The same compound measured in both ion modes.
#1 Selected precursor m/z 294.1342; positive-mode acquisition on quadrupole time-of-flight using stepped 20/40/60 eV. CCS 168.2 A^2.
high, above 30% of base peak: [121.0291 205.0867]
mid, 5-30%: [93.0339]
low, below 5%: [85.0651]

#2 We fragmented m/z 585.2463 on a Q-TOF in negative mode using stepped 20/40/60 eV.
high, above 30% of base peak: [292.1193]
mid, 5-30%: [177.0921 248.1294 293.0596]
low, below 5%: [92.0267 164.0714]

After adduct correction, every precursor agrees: 293.1269 from 294.1342 as [M+H]+, 293.1268 from 585.2463 as [2M-H]-.
Molecular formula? C15H19NO5. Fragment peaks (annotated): from the [2M-H]- precursor, 292.1193 C15H18NO5-, 248.1294 C14H18NO3-, 177.0921 C11H13O2-, 164.0714 C9H10NO2-. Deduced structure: CC(NC(=O)c1cccc(OCC2CCCO2)c1)C(=O)O.
